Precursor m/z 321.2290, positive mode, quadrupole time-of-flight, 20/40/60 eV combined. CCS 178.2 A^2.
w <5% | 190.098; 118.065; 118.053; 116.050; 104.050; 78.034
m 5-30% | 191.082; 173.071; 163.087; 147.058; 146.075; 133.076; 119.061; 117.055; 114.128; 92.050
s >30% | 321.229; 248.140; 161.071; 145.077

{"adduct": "[M+H]+", "fragments": "248.140 C13H18N3O2+; 191.082 C10H11N2O2+; 161.071 C9H9N2O+; 145.077 C9H9N2+; 133.076 C8H9N2+", "formula": "C17H28N4O2", "groups": "amide, tertiary amine, aniline nitrogen, pyridine, morpholine", "smiles": "CCN(CC)C(C)CNC(=O)c1cccnc1N1CCOCC1"}
